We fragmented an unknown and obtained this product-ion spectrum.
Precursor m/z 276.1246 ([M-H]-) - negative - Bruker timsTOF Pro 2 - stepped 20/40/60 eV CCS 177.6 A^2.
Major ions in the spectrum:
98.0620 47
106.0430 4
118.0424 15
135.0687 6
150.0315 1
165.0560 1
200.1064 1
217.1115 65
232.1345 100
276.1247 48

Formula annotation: C15H19NO4. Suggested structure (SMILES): COc1cc(C(=O)O)ccc1CCNC(=O)C1CCC1.
